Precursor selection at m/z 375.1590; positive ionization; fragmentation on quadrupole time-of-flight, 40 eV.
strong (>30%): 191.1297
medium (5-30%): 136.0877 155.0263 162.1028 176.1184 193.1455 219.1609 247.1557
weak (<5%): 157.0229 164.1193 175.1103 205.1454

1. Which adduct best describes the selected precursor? [M+H]+
2. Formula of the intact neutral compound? C19H23ClN4O2
3. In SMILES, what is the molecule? CC(Oc1ccccc1Cl)C(=O)N1CCCC(c2n[nH]c(C3CC3)n2)C1
